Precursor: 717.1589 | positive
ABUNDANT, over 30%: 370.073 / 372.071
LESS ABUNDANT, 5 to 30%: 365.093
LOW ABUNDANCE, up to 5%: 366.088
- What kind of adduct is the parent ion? [2M+Na]+
- Calculate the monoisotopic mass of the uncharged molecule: 347.0837
- Molecular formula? C17H15ClFN3O2
- MS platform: Bruker timsTOF Pro 2
- CE: 20 eV
- CCS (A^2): 250.4
